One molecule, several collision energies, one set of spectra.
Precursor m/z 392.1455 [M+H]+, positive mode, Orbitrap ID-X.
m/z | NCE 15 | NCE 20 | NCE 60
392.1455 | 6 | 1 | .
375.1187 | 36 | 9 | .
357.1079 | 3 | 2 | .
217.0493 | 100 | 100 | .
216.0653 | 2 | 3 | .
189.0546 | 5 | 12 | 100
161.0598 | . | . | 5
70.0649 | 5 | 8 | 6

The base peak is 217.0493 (C12H9O4+) when the collision energy is low and 189.0546 (C11H9O3+) when it is high.
1. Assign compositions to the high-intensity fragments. 375.1187 C18H19N2O7+, 217.0493 C12H9O4+, 189.0546 C11H9O3+
2. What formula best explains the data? C18H21N3O7
3. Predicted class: Carboxylic acids and derivatives / Amino acids, peptides, and analogues
4. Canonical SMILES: Cc1c(CC(=O)NC(CCCNC(N)=O)C(=O)O)c(=O)oc2cc(O)ccc12
5. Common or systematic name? EiM07-20341
